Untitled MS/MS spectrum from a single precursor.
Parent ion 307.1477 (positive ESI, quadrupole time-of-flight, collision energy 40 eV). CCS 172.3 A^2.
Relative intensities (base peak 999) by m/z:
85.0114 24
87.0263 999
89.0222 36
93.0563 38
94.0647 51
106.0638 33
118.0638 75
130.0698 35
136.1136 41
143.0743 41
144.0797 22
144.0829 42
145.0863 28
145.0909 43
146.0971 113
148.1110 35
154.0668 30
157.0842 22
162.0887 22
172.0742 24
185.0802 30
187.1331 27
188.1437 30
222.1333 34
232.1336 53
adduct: [M+H]+
neutral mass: 306.1402
precursor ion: C16H23N2O2S+
fragments: 146.0971 C10H12N+; 118.0638 C8H8N+; 94.0647 C6H8N+; 93.0563 C6H7N+; 87.0263 C4H7S+
formula: C16H22N2O2S
rdbe: 7
groups: amide, thioether, benzene ring
smiles: CCCc1ccccc1NC(=O)C(=O)N(C)C1CCSC1
